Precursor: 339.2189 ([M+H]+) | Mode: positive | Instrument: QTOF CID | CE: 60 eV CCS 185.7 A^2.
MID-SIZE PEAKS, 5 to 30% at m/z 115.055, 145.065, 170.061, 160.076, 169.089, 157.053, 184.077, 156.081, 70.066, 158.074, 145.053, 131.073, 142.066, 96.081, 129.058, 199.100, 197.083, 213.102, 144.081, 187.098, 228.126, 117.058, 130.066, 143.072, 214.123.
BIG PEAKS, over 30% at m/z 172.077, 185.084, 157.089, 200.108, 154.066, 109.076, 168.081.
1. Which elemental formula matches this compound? C20H26N4O
2. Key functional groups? methoxy; tertiary amine; benzene ring; indole; piperidine; pyrazole
3. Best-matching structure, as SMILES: C1CN(CCc2ccnn2C)CCC1c1c[nH]c2ccc(OC)cc12
4. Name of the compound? 5-methoxy-3-{1-[2-(1-methyl-1H-pyrazol-5-yl)ethyl]piperidin-4-yl}-1H-indole
